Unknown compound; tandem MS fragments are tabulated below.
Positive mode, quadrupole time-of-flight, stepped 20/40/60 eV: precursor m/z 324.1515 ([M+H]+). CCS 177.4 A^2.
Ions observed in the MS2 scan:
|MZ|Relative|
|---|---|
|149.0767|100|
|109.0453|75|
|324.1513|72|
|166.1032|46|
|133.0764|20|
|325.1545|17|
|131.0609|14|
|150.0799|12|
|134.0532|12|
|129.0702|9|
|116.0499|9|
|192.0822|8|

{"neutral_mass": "323.1434", "precursor_ion": "C19H19FN3O+", "fragments": "166.1032 C10H13FN+; 149.0767 C10H10F+; 134.0532 C9H7F+; 133.0764 C8H9N2+; 131.0609 C8H7N2+; 129.0702 C10H9+; 116.0499 C8H6N+; 109.0453 C7H6F+", "formula": "C19H18FN3O", "smiles": "O=C(Nc1ccc2[nH]ccc2c1)N1CCCC1c1ccc(F)cc1"}
